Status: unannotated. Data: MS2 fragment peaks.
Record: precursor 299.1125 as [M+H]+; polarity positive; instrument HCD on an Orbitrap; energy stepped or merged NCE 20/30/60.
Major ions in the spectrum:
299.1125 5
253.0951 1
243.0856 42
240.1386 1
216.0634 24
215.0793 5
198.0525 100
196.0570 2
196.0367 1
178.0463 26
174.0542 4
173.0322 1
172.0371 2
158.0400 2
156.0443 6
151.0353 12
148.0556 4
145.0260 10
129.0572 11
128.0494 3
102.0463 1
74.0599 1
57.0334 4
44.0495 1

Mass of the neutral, [M+H]+ basis: 299.1125 - 1.0073 = 298.1052 Da
Formula: C13H13F3N4O, +3.6 ppm, RDBE 8 (one of 21 candidates at 5 ppm).
Annotated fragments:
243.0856 C10H10F3N4+, loss of C3H4O
145.0260 C7H4F3+, loss of C6H10N4O
57.0334 C3H5O+, loss of C10H9F3N4
Pretty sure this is CCC(=O)NCc1cn(-c2cccc(C(F)(F)F)c2)nn1 - formula checks out as C13H13F3N4O.
